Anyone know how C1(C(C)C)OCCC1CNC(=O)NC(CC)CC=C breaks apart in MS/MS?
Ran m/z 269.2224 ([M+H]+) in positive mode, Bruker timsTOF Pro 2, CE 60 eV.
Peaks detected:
#Mass	intensity
67.0555	0.11
68.0501	0.04
77.0391	0.39
79.0550	1.00
81.0706	0.98
82.0656	0.07
83.0857	0.34
91.0545	0.21
94.0781	0.13
96.0813	0.03
105.0702	0.06
107.0854	0.06
109.0544	0.02
109.1014	0.32
126.1289	0.06
128.1073	0.02
Ion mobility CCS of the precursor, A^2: 166.3
